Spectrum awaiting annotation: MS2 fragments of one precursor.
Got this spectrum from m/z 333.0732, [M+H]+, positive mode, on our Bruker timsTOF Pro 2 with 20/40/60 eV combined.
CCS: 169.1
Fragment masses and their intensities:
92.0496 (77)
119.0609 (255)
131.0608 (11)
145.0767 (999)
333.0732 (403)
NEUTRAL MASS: 332.0653
PRECURSOR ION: C16H17N2O2S2+
FRAGMENTS: 145.0767 C9H9N2+; 119.0609 C7H7N2+
FORMULA: C16H16N2O2S2
RDBE: 10
GROUPS: thioether; benzene ring; pyridine; imidazole
SMILES: Cc1cccn2cc(CSc3ccccc3S(C)(=O)=O)nc12
NAME: 2-{[(2-methanesulfonylphenyl)sulfanyl]methyl}-8-methylimidazo[1,2-a]pyridine
